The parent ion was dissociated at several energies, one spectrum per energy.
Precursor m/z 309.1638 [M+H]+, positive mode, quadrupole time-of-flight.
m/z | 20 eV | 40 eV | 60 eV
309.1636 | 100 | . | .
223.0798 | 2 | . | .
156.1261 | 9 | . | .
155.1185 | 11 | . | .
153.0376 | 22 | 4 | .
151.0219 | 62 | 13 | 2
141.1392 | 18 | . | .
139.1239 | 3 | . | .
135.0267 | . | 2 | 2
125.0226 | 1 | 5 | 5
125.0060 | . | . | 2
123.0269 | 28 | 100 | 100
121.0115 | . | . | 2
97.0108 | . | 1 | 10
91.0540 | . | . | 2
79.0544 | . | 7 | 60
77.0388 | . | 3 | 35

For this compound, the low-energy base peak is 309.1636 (C16H25N2O2S+) and the high-energy base peak is 123.0269 (C7H7S+).
{"fragments": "155.1185 C8H15N2O+, 153.0376 C8H9OS+, 151.0219 C8H7OS+, 141.1392 C8H17N2+, 123.0269 C7H7S+, 97.0108 C5H5S+, 79.0544 C6H7+", "formula": "C16H24N2O2S", "smiles": "CCC(O)CN1CCN(C(=O)c2sccc2C2CC2)CC1"}
